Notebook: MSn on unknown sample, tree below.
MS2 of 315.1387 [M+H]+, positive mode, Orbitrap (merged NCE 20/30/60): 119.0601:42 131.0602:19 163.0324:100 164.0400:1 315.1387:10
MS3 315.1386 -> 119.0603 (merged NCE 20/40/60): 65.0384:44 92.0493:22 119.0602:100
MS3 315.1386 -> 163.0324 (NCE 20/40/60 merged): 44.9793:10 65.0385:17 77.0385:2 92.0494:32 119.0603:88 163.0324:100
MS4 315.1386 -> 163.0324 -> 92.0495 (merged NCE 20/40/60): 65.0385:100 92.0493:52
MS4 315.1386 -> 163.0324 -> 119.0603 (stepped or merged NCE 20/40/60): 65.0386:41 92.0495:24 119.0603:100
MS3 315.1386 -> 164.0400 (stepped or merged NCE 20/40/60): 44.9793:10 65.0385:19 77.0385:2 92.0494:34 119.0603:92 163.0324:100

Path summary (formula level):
C15H19N6S+ -(C8H12N4S)-> C7H7N2+
C15H19N6S+ -(C7H12N4)-> C8H7N2S+ -(CS)-> C7H7N2+
C15H19N6S+ -(C7H11N4)-> C8H8N2S+
Q: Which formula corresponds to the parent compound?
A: C15H18N6S
Q: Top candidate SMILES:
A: c1ccc2[nH]c(CSc3nnnn3C3CCCCC3)nc2c1
